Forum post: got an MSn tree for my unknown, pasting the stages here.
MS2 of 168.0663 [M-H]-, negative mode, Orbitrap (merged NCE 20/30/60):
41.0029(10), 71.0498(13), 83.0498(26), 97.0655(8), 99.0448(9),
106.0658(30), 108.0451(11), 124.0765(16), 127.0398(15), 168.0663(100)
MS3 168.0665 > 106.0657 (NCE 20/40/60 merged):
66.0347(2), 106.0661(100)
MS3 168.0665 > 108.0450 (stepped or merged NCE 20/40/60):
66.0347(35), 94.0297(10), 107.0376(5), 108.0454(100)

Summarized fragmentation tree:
C8H10NO3- -(CH2O3)-> C7H8N-
C8H10NO3- -(C2H4O2)-> C6H6NO-
{"formula": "C8H11NO3", "smiles": "Cc1noc(C)c1CCC(=O)O"}
